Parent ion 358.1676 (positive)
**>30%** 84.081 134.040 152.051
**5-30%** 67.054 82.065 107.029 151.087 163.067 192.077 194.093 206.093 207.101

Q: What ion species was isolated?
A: [M+H]+
Q: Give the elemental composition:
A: C18H20FN5O2
Q: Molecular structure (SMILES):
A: C1CCC(N)CN1c1cc(=O)n(C)c(=O)n1Cc1cc(F)ccc1C#N
Q: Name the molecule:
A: Trelagliptin
Q: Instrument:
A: Orbitrap ID-X
Q: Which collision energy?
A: NCE 60%
